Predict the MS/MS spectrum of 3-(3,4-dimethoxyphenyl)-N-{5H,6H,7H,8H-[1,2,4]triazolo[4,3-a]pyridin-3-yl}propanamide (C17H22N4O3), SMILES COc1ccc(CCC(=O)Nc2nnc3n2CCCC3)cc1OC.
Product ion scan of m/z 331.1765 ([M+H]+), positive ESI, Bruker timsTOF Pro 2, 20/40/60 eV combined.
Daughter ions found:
97.051 13
107.050 3
139.098 100
151.076 13
331.177 50
